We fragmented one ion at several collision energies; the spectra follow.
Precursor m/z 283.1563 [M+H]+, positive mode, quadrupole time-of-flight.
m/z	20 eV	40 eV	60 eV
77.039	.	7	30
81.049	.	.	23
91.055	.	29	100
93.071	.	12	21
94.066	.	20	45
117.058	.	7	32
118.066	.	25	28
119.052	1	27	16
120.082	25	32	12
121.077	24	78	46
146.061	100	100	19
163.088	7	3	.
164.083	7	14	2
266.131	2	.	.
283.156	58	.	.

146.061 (C9H8NO+) dominates at low energy and 91.055 (C7H7+) at high energy.
1. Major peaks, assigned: 164.083 C8H10N3O+, 146.061 C9H8NO+, 121.077 C7H9N2+, 120.082 C8H10N+, 118.066 C8H8N+, 117.058 C8H7N+, 94.066 C6H8N+, 93.071 C7H9+
2. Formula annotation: C16H18N4O
3. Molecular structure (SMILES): O=C(NC1CCc2[nH]ncc2C1)N1Cc2ccccc2C1
